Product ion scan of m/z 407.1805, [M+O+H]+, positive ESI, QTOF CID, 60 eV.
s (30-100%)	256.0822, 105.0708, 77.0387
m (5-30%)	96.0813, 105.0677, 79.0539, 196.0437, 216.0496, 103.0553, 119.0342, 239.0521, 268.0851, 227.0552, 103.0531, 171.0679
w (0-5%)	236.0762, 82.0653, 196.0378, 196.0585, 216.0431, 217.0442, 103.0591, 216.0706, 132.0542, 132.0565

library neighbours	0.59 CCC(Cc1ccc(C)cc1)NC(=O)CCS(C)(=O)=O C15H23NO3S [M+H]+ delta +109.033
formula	C19H21F3N6
precursor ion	C19H22F3N6O+
fragments	256.0822 C10H9F3N5+; 239.0521 C10H6F3N4+; 227.0552 C9H6F3N4+; 216.0496 C7H5F3N5+; 119.0342 C5H3N4+; 96.0813 C6H10N+; 79.0539 C6H7+; 77.0387 C6H5+
diagnostic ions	77.0387 = phenyl
smiles	FC(F)(F)c1nc(NCC2CCN(CCc3ccccc3)C2)c2nc[nH]c2n1
name	N-{[1-(2-phenylethyl)pyrrolidin-3-yl]methyl}-2-(trifluoromethyl)-9H-purin-6-amine
